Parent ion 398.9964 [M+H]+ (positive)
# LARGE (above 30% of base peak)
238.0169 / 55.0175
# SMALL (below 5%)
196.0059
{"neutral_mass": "397.9895", "formula": "C16H12Cl2N2O4S", "smiles": "O=C(CCN1C(=O)c2ccccc2S1(=O)=O)Nc1cc(Cl)ccc1Cl", "instrument": "Orbitrap ID-X", "collision_energy": "20% (normalized)"}
